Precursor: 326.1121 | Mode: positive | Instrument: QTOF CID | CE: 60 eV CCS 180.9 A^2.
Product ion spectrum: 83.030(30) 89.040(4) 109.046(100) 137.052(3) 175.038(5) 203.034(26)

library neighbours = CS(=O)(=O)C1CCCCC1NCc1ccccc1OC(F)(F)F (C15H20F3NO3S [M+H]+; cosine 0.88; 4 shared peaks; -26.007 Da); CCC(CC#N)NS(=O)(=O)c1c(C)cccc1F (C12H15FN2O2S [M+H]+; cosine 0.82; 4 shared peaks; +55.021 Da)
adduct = [M+H]+
neutral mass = 325.1038
candidate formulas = C18H16FN3S (-0.2 ppm), C15H14F3N3O2 (+3.1 ppm), C18H11N7 (-8.5 ppm); 57 CHNOPSFCl formulas within 10 ppm
formula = C15H14F3N3O2
fragments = 175.038 C8H6F3O+
smiles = Cc1cc(C(=O)N2CCCc3n[nH]cc32)ccc1OC(F)(F)F
